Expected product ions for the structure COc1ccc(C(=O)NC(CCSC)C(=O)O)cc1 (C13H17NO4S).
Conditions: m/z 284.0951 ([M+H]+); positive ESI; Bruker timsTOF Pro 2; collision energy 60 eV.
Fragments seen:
strong (>30%): 135.046 107.051 92.027 77.040
medium (5-30%): 79.055
Collision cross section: 163.0
